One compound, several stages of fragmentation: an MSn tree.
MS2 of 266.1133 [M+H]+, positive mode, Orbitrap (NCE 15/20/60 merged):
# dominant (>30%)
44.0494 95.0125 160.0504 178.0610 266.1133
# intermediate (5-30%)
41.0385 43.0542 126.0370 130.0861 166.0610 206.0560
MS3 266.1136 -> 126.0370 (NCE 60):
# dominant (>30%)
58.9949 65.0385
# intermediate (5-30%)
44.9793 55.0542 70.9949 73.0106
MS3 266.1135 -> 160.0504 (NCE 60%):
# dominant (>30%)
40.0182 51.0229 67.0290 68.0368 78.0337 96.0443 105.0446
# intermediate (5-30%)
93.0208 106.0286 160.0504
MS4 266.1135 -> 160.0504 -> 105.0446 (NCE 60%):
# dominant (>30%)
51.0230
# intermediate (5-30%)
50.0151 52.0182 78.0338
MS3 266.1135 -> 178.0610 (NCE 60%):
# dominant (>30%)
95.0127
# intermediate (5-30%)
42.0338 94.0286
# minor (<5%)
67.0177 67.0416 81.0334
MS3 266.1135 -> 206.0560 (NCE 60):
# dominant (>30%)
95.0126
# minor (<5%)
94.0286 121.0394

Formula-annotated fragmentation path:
C12H16N3O4+ -(C4H10O3)-> C8H6N3O+ -(C2HNO)-> C6H5N2+
C12H16N3O4+ -(C4H8O2)-> C8H8N3O2+
C12H16N3O4+ -(C3H8O)-> C9H8N3O3+
Question: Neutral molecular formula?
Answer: C12H15N3O4
Question: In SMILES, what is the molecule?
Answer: o1cccc1-c1nc(CNC(=O)COCCC)no1
